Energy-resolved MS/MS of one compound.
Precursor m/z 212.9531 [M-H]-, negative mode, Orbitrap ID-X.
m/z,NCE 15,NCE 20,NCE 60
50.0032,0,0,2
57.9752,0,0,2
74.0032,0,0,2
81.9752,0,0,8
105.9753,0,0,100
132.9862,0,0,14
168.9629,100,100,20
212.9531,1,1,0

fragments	168.9629 C6H2ClN2S-; 132.9862 C6HN2S-
formula	C7H3ClN2O2S
smiles	c1(C(=O)O)cc2c(Cl)ncnc2s1
name	4-CHLOROTHIENO[2,3-D]PYRIMIDINE-6-CARBOXYLIC ACID
